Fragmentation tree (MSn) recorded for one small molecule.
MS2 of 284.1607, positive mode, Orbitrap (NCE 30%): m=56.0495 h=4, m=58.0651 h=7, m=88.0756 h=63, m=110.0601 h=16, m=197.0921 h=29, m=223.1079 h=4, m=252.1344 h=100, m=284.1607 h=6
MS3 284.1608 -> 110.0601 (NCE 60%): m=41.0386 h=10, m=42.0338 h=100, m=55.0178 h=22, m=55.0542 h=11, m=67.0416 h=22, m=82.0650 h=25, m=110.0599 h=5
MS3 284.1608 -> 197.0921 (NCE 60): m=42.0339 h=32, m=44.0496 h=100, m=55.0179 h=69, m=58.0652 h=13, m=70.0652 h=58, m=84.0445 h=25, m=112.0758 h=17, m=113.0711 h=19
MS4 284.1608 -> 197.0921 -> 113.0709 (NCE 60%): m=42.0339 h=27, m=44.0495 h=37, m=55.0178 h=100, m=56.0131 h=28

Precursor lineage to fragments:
C13H22N3O4+ -(C7H14N2O3)-> C6H8NO+
C13H22N3O4+ -(C4H9NO)-> C9H13N2O3+ -(C4H4O2)-> C5H9N2O+
1. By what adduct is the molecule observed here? [M+H]+
2. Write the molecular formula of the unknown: C13H21N3O4
3. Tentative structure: O(C)CCN1CC(C(=O)N2CCCNC(=O)C2)CC1=O
